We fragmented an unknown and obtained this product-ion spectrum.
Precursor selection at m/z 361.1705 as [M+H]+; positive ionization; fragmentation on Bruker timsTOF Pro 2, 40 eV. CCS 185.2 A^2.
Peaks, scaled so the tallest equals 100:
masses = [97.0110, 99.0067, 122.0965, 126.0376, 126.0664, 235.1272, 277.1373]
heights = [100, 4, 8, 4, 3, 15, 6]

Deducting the [M+H]+ adduct from the precursor gives 361.1705 - 1.0073 = 360.1632 Da.
10 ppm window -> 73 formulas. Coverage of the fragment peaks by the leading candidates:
C15H25FN4O3S +0.2 ppm, 100%
C16H29N2O3PS -1.2 ppm, 100%
C9H26FN8O2PS +3.1 ppm, 100%
C18H24N4O2S +3.4 ppm, 100%
Tied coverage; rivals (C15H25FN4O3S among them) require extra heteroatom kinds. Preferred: C18H24N4O2S, +3.4 ppm, RDBE 9.
Here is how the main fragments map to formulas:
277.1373 C15H21N2OS+, loss of C3H4N2O
235.1272 C13H19N2S+, loss of C5H6N2O2
126.0664 C5H8N3O+, loss of C13H17NOS
126.0376 C6H8NS+, loss of C12H17N3O2
122.0965 C8H12N+, loss of C10H13N3O2S
97.0110 C5H5S+, loss of C13H20N4O2
Candidate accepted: CC(=O)N(Cc1ccsc1)C1CC12CCN(Cc1noc(C)n1)CC2, C18H24N4O2S.
